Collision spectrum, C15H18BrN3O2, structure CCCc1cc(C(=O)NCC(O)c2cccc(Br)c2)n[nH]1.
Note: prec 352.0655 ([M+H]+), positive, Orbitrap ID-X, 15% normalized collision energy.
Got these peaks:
137.071 [0.102](C7H9N2O+) 155.081 [1.000] 317.028 [0.030](C15H14BrN2O+) 334.055 [0.770](C15H17BrN3O+)
